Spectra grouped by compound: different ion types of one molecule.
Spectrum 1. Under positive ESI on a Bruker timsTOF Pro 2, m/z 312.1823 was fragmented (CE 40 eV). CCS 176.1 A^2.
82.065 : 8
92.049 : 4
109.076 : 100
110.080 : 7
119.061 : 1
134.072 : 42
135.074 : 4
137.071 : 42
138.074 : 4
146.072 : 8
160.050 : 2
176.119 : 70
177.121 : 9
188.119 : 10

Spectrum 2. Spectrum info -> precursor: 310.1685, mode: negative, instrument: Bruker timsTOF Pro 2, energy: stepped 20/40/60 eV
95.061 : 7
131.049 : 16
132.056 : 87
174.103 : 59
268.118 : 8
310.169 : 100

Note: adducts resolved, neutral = 311.1750 from 312.1823 as [M+H]+, 311.1758 from 310.1685 as [M-H]-.
1. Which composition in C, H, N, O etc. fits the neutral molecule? C17H21N5O
2. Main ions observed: from the [M-H]- precursor, 268.118 C14H14N5O-; 174.103 C10H12N3-; 132.056 C7H6N3-; 95.061 C5H7N2-
3. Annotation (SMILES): CCCn1c(NC(=O)Cn2nc(C)cc2C)nc2ccccc21
